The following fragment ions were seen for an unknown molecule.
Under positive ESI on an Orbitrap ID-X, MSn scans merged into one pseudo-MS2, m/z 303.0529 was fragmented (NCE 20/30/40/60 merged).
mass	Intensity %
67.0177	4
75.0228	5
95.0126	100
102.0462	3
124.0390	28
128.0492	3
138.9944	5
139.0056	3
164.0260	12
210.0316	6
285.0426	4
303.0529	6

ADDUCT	[M+H]+
FORMULA	C15H11ClN2O3
SMILES	O=C(NCc1cc(-c2ccc(Cl)cc2)on1)c1ccco1
